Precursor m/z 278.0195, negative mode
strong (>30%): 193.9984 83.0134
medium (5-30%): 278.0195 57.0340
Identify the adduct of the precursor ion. [M-H]-. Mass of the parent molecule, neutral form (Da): 279.0274. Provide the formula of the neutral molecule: C11H9ClF3NO2. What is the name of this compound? Fasentin. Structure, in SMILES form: CC(=O)CC(=O)Nc1ccc(Cl)c(C(F)(F)F)c1. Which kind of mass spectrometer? Orbitrap ID-X. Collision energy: 20% (normalized).
